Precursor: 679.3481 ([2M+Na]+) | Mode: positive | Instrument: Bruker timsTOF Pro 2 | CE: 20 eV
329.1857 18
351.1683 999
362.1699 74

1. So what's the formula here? C19H24N2O3
2. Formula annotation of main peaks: 351.1683 C19H24N2NaO3+
